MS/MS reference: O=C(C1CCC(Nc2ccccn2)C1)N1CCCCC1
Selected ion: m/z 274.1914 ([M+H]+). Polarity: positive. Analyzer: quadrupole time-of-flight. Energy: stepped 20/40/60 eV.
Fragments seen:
69.0705 39 C5H9+
78.0344 116 C5H4N+
86.0970 55 C5H12N+
95.0604 320 C5H7N2+
112.0762 155 C6H10NO+
119.0609 33 C7H7N2+
121.0401 149
161.1078 34 C10H13N2+
171.0922 50 C11H11N2+
180.1387 78 C11H18NO+
189.1025 692 C11H13N2O+
274.1919 999 C16H24N3O+
